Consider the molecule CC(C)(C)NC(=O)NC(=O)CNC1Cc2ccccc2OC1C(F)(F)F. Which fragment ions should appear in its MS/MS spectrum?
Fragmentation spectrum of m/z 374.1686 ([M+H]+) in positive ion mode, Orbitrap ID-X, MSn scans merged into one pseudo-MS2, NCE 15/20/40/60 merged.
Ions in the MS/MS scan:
1) 201.0523,100 (C10H8F3O+)
2) 230.0789,66 (C11H11F3NO+)
3) 74.0964,60 (C4H12N+)
4) 301.0798,48 (C13H12F3N2O3+)
5) 133.0448,36
6) 275.1006,34 (C12H14F3N2O2+)
7) 109.0448,29
8) 153.0510,21 (C9H7F2+)
